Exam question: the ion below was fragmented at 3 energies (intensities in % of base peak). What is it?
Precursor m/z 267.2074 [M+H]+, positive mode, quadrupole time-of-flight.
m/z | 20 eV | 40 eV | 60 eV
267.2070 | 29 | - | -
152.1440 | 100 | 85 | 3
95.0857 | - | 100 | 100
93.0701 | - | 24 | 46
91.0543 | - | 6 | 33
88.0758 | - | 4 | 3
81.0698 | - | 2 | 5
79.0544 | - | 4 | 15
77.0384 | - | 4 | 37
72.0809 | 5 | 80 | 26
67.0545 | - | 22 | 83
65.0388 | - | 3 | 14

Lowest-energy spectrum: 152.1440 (C10H18N+) on top. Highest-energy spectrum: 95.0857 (C7H11+) on top.
Question: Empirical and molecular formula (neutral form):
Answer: C15H26N2O2
Question: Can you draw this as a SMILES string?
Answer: CCC(NCC1CC=CCC1)C(=O)N1CCOCC1
